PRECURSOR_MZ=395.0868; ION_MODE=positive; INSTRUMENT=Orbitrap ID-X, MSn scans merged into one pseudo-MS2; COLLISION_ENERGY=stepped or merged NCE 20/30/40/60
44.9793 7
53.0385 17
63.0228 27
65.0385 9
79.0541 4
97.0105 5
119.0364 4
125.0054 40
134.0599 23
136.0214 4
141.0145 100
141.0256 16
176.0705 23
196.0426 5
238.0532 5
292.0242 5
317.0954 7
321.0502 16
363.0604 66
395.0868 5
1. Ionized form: [M+H]+
2. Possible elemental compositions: C13H24Cl2O9 (-0.5 ppm), C18H16F2N2O4S (-0.9 ppm), C20H14N2O7 (-1.5 ppm), C13H20ClFN6OS2 (-4.4 ppm); 109 CHNOPSFCl formulas within 5 ppm
3. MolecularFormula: C18H16F2N2O4S
4. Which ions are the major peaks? 363.0604 C17H13F2N2O3S+, 141.0145 C7H3F2O+, 125.0054 C6H5OS+
5. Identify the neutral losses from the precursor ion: CH4O (methanol) to 363.0604
6. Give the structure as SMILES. c1(F)cccc(F)c1C(=O)Nc1sc2c(c1C(=O)OC)CCN(C(C)=O)C2
